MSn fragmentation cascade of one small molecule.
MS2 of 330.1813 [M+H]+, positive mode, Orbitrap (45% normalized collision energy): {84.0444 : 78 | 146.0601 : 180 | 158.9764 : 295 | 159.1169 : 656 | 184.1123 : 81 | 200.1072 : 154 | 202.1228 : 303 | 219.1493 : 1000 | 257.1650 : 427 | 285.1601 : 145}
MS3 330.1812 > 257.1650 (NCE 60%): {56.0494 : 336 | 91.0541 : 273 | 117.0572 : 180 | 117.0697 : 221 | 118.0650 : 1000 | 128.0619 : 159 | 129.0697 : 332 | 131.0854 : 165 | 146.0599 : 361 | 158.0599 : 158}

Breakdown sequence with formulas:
C18H24N3O3+ -(C2H3NO2)-> C16H21N2O+
Question: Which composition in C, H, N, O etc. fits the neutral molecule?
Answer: C18H23N3O3
Question: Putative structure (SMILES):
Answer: NCCCCCc1cccc2c1CN(C1CCC(=O)NC1=O)C2=O
Question: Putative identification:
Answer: Lenalidomide-C5-NH2
